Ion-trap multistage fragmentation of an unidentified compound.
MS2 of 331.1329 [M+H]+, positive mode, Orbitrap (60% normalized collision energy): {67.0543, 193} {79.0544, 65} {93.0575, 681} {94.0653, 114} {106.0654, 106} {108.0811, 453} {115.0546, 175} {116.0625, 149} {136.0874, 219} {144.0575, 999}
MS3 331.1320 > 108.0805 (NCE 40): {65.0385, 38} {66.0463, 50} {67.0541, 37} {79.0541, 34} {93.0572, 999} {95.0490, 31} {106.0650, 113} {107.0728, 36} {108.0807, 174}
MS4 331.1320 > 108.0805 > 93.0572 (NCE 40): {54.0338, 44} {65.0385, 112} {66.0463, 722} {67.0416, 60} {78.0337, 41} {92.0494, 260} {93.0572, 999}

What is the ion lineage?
C17H20ClN4O+ -(C10H10ClN3O)-> C7H10N+ -(CH3)-> C6H7N+
FORMULA: C17H19ClN4O
SMILES: Cn1nnc2c1CCC(NC(=O)C1CC1c1ccc(Cl)cc1)C2
